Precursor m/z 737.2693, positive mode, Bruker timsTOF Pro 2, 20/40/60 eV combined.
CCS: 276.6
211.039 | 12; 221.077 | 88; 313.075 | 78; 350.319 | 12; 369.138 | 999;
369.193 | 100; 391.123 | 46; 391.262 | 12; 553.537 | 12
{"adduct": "[2M+H]+", "formula": "C19H20N4O2S"}
